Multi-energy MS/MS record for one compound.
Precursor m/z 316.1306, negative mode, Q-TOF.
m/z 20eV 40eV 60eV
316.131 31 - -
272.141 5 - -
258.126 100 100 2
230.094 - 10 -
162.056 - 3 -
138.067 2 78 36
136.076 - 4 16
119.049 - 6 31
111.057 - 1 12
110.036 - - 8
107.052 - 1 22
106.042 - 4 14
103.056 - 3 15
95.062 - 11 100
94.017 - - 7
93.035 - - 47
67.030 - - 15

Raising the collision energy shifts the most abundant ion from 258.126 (C14H16N3O2-) to 95.062 (C5H7N2-).
Which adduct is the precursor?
[M-H]-
What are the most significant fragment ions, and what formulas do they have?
258.126 C14H16N3O2-; 138.067 C6H8N3O-; 111.057 C5H7N2O-; 107.052 C7H7O-; 106.042 C5H4N3-; 103.056 C8H7-; 95.062 C5H7N2-; 93.035 C6H5O-
Composition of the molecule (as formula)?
C16H19N3O4
Title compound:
2-(4-{2-[(1-ethyl-1H-pyrazol-4-yl)formamido]ethyl}phenoxy)acetic acid
Tentative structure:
CCn1cc(C(=O)NCCc2ccc(OCC(=O)O)cc2)cn1
